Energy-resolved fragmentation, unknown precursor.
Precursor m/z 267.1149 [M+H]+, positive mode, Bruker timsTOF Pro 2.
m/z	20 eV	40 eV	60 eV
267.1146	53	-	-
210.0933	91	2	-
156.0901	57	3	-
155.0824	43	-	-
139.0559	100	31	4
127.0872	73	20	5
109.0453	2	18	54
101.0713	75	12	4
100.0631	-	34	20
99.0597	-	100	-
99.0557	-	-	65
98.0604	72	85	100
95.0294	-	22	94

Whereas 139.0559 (C8H8FO+) is the most intense fragment under gentle conditions, 98.0604 (C5H8NO+) prevails under harsh ones.
{"fragments": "210.0933 C11H13FNO2+, 156.0901 C7H12N2O2+, 139.0559 C8H8FO+, 127.0872 C6H11N2O+, 109.0453 C7H6F+, 101.0713 C4H9N2O+, 99.0597 C6H8F+, 99.0557 C4H7N2O+", "formula": "C13H15FN2O3", "smiles": "CC(Oc1cccc(F)c1)C(=O)N1CCNC(=O)C1"}
